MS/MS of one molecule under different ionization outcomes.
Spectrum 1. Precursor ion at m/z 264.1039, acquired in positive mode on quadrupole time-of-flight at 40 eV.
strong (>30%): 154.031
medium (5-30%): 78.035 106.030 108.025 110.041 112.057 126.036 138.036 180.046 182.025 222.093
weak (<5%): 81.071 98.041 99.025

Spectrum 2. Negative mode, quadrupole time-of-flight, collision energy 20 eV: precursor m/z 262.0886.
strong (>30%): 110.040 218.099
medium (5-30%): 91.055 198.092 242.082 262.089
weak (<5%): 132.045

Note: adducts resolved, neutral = 263.0966 from 264.1039 as [M+H]+, 263.0959 from 262.0886 as [M-H]-.
- Top-ranked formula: C14H14FNO3
- Product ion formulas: from the [M-H]- precursor, 242.082 C14H12NO3-; 218.099 C13H13FNO-; 198.092 C13H12NO-; 110.040 C6H5FN-; 91.055 C7H7-
- Output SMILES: O=C(CC1C=CCC1)Nc1cc(C(=O)O)ccc1F
- Any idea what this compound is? 3-[2-(cyclopent-2-en-1-yl)acetamido]-4-fluorobenzoic acid
